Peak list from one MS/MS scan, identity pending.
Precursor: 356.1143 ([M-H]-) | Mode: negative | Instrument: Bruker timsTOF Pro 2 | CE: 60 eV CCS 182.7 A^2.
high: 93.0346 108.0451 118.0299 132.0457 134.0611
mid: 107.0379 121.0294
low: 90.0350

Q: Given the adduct [M-H]-, what is the neutral mass? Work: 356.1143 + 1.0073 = 357.1216 Da.
Elemental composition C19H19NO6 (+0.9 ppm, RDBE 11), picked from 75 formulas within 10 ppm.
Candidate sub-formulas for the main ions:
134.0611 C8H8NO-, loss of C11H10O5
132.0457 C8H6NO-, loss of C11H12O5
121.0294 C7H5O2-, loss of C12H13NO4
118.0299 C7H4NO-, loss of C12H14O5
108.0451 C6H6NO-, loss of C13H12O5
107.0379 C6H5NO-, loss of C13H13O5
93.0346 C6H5O-, loss of C13H13NO5
Structural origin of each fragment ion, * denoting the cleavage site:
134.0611 *C1CN(*)c2ccccc2O1
132.0457 *C1CN(*)c2ccccc2O1
93.0346 *Oc1ccccc1*
Answer: C19H19NO6, COc1ccc(CC(=O)N2CC(C(=O)O)Oc3ccccc32)cc1OC
